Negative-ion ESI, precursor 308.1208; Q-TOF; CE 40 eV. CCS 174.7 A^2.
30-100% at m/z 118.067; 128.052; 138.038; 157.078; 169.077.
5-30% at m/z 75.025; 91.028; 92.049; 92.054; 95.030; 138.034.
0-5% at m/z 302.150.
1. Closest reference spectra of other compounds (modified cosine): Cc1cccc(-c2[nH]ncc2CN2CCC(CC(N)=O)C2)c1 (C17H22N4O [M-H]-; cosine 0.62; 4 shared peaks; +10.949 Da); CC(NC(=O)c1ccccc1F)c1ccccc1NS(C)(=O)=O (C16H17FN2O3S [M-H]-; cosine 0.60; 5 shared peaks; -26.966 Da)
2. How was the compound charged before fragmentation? [M-H]-
3. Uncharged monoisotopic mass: 309.1277
4. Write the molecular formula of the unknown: C18H16FN3O
5. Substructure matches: amide; benzene ring; pyrazole; aryl fluoride
6. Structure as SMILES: O=C(NCCc1cnn(-c2ccccc2)c1)c1cccc(F)c1
